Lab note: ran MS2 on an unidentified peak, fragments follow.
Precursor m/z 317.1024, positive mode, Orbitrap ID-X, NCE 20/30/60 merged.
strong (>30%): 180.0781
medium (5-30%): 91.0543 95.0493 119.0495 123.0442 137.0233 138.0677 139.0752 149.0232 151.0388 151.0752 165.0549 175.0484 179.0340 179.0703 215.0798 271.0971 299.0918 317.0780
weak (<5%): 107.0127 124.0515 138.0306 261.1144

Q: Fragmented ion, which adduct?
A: [M+H]+
Q: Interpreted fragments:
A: 271.0971 C16H15O4+; 180.0781 C10H12O3+; 179.0703 C10H11O3+; 165.0549 C9H9O3+; 151.0388 C8H7O3+
Q: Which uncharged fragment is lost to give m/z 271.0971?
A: CH2O2
Q: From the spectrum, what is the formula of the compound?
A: C17H16O6
Q: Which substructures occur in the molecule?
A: ketone; methoxy; benzene ring
Q: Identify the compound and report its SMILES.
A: COc1ccc(C(=O)COc2ccc3c(c2)OCO3)cc1OC
Q: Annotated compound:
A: 2-(1,3-benzodioxol-5-yloxy)-1-(3,4-dimethoxyphenyl)ethanone
